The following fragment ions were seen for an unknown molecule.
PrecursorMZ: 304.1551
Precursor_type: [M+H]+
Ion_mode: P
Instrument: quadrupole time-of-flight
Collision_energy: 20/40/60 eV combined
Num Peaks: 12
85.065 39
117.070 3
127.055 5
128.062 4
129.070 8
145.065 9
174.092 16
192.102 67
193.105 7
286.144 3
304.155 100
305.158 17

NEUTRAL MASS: 303.1471
FRAGMENTS: 192.102 C11H14NO2+; 174.092 C11H12NO+; 145.065 C10H9O+; 129.070 C10H9+; 128.062 C10H8+; 127.055 C10H7+; 117.070 C9H9+; 85.065 C5H9O+
FORMULA: C17H21NO4
RDBE: 8
SMILES: O=C(O)C1CN(C(=O)C2CCCCO2)CC1c1ccccc1
